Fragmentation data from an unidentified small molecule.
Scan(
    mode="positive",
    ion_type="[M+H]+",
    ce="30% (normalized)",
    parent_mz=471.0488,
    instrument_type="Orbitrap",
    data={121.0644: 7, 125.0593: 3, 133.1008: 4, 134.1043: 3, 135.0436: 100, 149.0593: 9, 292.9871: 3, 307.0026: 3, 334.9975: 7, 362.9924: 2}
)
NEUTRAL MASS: 470.0429
DIAGNOSTIC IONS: 135.0436 = methylenedioxybenzyl or methoxybenzoyl
FORMULA: C22H18N2O4S3
SMILES: c1(OC)cccc(C(=O)CSc2nsc(SCC(=O)c3cccc(OC)c3)c2C#N)c1
